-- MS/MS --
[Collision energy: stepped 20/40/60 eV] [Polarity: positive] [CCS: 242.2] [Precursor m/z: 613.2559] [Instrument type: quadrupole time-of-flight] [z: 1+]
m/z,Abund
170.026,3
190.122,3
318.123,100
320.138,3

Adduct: [2M+Na]+
Neutral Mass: 295.1321
Formula: C17H17N3O2
Fragments: 190.122 C12H16NO+
Smiles: N#Cc1cc(C(=O)NCC2CCOC2c2ccccc2)c[nH]1
Name: 5-cyano-N-{[(2S,3R)-2-phenyloxolan-3-yl]methyl}-1H-pyrrole-3-carboxamide
